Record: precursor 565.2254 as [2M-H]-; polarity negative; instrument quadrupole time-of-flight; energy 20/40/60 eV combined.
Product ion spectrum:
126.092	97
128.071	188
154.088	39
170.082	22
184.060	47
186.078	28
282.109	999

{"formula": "C12H17N3O5", "smiles": "Cc1noc(COCC(=O)N2CCCC(C(=O)O)C2)n1"}
